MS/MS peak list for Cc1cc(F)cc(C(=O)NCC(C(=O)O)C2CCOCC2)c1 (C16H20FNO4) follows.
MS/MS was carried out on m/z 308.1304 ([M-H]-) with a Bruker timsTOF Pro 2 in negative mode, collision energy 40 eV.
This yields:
strong (>30%): 152.0521
medium (5-30%): 109.0456 143.0719
CCS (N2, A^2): 176.7
